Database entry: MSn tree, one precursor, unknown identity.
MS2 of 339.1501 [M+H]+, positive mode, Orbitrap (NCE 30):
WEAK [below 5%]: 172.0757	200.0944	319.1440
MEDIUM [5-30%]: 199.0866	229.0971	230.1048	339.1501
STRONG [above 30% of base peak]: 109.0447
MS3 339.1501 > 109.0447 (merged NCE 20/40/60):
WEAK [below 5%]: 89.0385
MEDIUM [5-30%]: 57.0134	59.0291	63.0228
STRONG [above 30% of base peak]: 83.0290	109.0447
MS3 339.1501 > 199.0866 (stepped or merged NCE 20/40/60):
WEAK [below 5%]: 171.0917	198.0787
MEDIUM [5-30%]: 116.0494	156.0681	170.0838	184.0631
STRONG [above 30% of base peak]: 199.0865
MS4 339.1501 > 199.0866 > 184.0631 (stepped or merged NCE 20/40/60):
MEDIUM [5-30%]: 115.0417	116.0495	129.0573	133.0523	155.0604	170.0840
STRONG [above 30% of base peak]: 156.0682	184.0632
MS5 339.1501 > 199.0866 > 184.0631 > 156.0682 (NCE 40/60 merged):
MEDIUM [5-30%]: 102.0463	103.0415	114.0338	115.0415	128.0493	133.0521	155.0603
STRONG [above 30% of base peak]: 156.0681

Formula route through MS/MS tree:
C20H20FN2O2+ -(C13H14N2O2)-> C7H6F+
C20H20FN2O2+ -(C8H9FO)-> C12H11N2O+ -(CH3)-> C11H8N2O+ -(CO)-> C10H8N2+
Which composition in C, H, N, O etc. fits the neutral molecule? C20H19FN2O2. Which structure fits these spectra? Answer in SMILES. Fc1ccc(COc2cccc3ccc(N4CCOCC4)nc23)cc1.
